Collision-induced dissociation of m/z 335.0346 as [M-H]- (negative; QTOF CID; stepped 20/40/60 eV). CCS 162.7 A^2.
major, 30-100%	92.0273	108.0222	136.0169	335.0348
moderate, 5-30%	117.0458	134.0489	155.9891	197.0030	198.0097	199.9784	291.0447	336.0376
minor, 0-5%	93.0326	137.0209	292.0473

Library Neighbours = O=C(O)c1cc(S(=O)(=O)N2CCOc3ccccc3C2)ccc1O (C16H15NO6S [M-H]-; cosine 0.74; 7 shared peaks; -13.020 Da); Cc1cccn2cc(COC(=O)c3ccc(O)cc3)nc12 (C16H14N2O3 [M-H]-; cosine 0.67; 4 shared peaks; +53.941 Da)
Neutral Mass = 336.0416
Candidate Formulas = C14H12N2O6S (+0.8 ppm), C20H13FS2 (-7.1 ppm), C8H10F2N8OS2 (+9.4 ppm), C10H13F4O6P (+9.8 ppm); 124 CHNOPSFCl formulas within 10 ppm
Formula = C14H12N2O6S
Fragments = 291.0447 C13H11N2O4S-; 136.0169 C7H4O3-; 134.0489 C7H6N2O-; 108.0222 C6H4O2-; 92.0273 C6H4O-
Rdbe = 10
Smiles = c1(NS(=O)(=O)c2ccc(O)c(C(=O)O)c2)ccccc1C(N)=O
